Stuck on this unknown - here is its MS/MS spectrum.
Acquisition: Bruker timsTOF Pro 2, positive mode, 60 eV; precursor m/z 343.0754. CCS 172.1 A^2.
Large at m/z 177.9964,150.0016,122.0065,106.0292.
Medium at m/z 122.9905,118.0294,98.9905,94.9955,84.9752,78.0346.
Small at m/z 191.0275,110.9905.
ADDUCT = [M+H]+
NEUTRAL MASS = 342.0674
PRECURSOR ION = C17H15N2O4S+
FRAGMENTS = 177.9964 C8H4NO2S+, 150.0016 C7H4NOS+, 122.0065 C6H4NS+
FORMULA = C17H14N2O4S
RDBE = 12
GROUPS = ester, amide, methoxy, benzene ring, furan, thiazole
SMILES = COC(=O)c1ccccc1N(C)C(=O)c1csc(-c2ccoc2)n1
NAME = methyl 2-[N-methyl-2-(furan-3-yl)-1,3-thiazole-4-amido]benzoate
